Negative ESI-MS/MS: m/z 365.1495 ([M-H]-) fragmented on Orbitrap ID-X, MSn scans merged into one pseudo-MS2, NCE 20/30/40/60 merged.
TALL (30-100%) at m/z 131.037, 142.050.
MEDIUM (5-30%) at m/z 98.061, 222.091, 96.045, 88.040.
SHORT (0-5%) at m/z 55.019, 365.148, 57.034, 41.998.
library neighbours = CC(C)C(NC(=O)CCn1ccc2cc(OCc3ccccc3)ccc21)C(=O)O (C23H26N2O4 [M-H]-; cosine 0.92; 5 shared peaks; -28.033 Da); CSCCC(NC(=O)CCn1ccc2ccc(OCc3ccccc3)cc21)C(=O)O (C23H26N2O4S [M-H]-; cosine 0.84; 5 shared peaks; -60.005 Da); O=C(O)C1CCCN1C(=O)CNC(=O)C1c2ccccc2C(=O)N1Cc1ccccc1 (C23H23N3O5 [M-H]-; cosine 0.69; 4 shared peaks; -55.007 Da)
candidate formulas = C10H24F2N4O8 (+1.5 ppm), C11H20F2N8O4 (-2.1 ppm), C21H22N2O4 (-3.2 ppm); 40 CHNOPSFCl formulas within 5 ppm
formula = C21H22N2O4
fragments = 222.091 C15H12NO-; 142.050 C6H8NO3-; 131.037 C8H5NO-; 98.061 C5H8NO-; 96.045 C5H6NO-; 88.040 C3H6NO2-; 55.019 C3H3O-
class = Carboxylic acids and derivatives / Amino acids, peptides, and analogues
smiles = CC(NC(=O)CCn1ccc2ccc(OCc3ccccc3)cc21)C(=O)O
